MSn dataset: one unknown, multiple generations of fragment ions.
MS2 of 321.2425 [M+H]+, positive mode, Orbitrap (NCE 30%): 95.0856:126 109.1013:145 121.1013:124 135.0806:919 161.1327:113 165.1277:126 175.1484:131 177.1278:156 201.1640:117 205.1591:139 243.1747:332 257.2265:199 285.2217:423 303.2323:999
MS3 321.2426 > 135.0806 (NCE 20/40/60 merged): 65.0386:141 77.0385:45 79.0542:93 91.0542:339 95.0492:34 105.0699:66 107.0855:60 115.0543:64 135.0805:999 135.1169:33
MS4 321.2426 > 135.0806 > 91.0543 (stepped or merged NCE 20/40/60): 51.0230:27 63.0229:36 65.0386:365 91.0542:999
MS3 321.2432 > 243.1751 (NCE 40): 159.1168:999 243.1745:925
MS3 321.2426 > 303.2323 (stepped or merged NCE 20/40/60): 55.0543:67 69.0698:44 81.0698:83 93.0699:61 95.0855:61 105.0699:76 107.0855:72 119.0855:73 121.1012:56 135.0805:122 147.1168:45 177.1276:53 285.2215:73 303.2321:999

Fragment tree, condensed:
C20H33O3+ -(C11H22O2)-> C9H11O+ -(C2H4O)-> C7H7+
C20H33O3+ -(C3H10O2)-> C17H23O+
C20H33O3+ -(H2O)-> C20H31O2+
FORMULA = C20H32O3
CLASS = Prenol lipids / Diterpenoids
SMILES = CC1=CC(=O)CC2C1(C)CCC(C)C2(C)CCC(C)CC(=O)O
NAME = DITERPENE DERIV 329
